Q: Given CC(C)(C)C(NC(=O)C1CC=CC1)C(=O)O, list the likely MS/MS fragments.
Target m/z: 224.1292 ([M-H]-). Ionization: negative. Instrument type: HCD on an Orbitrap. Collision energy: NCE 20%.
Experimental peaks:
> 130.0867 22
> 180.1387 10
> 224.1282 100
